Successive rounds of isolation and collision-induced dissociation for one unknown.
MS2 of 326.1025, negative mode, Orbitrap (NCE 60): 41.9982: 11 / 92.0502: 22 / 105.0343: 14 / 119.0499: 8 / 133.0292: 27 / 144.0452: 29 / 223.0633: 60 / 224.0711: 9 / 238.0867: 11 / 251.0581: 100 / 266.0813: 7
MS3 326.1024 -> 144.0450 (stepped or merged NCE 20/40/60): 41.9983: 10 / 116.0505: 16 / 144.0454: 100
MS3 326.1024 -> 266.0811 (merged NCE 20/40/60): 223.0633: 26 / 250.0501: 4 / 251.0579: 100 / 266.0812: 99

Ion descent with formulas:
C18H16NO5- -(C9H10O4)-> C9H6NO-
C18H16NO5- -(C2H4O2)-> C16H12NO3-
How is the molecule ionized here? [M-H]-. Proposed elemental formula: C18H17NO5. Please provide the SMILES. COc1ccc(C=CC(=O)Nc2ccccc2C(=O)O)cc1OC. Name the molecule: tranilast.
